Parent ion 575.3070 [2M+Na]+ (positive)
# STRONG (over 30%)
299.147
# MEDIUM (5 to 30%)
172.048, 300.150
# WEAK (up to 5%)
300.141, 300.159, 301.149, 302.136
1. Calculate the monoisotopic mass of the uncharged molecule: 276.1586
2. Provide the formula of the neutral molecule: C14H20N4O2
3. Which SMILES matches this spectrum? Cc1cc(NC(=O)N2CCC3CCC(O)C32)nnc1C
4. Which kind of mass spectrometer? Bruker timsTOF Pro 2
5. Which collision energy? 20/40/60 eV combined
6. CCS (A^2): 247.8
